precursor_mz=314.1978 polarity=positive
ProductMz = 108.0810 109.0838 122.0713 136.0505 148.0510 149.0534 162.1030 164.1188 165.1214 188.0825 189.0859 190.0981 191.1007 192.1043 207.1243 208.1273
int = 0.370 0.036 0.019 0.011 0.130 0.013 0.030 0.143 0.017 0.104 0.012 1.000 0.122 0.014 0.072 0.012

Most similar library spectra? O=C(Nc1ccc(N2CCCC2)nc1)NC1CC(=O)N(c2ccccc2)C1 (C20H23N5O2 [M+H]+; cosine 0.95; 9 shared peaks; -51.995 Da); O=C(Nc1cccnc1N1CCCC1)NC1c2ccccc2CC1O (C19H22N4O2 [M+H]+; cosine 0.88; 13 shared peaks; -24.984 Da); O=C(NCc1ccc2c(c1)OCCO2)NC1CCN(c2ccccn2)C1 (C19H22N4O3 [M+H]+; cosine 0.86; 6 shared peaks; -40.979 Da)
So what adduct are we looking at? [M+H]+
Uncharged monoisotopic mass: 313.1903
Deduce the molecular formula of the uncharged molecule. C17H23N5O
Precursor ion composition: C17H24N5O+
Compound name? 3-[(1,5-dimethyl-1H-pyrrol-2-yl)methyl]-1-[6-(pyrrolidin-1-yl)pyridin-3-yl]urea
Resolved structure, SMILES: Cc1ccc(CNC(=O)Nc2ccc(N3CCCC3)nc2)n1C
Instrument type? Bruker timsTOF Pro 2
CE: 40 eV
CCS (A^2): 181.4
